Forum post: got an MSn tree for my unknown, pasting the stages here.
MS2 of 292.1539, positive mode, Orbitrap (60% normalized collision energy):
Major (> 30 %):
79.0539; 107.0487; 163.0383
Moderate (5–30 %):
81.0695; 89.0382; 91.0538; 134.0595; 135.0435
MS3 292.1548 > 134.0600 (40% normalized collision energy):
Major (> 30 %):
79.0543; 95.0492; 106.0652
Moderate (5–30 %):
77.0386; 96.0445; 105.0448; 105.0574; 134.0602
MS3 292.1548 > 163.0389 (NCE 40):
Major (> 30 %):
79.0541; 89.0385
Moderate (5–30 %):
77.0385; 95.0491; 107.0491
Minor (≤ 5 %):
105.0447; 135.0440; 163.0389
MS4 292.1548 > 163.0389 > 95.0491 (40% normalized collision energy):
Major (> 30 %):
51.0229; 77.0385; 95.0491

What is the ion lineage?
C16H22NO4+ -(C8H14O3)-> C8H8NO+
C16H22NO4+ -(C7H15NO)-> C9H7O3+ -(C3O2)-> C6H7O+
adduct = [M+H]+
formula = C16H21NO4
smiles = C1CCC(OC)C(NC(=O)c2cccc(CC(=O)O)c2)C1
